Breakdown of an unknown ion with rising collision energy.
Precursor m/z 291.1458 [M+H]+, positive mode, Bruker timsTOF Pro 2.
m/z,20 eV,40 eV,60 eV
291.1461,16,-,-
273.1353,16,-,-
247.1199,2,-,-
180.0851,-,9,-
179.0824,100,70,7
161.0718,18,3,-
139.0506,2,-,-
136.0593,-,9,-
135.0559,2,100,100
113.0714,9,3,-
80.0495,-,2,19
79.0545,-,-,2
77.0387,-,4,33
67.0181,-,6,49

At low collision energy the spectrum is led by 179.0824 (C9H11N2O2+); at high energy, 135.0559 (C7H7N2O+) takes over.
FRAGMENTS: 273.1353 C14H17N4O2+; 179.0824 C9H11N2O2+; 161.0718 C9H9N2O+; 135.0559 C7H7N2O+; 67.0181 C4H3O+
FORMULA: C14H18N4O3
SMILES: CC1Cc2c(C(=O)N(C)Cc3ccon3)n[nH]c2C(C)O1
